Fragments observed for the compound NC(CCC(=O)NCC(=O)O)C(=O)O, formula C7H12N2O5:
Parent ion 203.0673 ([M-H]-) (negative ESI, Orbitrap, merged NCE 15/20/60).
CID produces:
BEGIN PEAKS
74.0241   28 (C2H4NO2-)
82.0292   6 (C4H4NO-)
85.0401   4
128.0346   70 (C5H6NO3-)
141.0662   49 (C6H9N2O2-)
167.0454   8 (C7H7N2O3-)
185.0559   100 (C7H9N2O4-)
203.0664   12 (C7H11N2O5-)
END PEAKS
